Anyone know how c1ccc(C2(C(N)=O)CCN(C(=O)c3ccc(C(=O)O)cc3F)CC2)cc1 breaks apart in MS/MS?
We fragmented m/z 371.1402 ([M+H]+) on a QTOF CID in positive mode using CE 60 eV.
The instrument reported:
83.0297 | 15%; 128.0625 | 9% = C10H8+; 139.0194 | 10% = C7H4FO2+; 167.0141 | 100% = C8H4FO3+
CCS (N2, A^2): 188.1
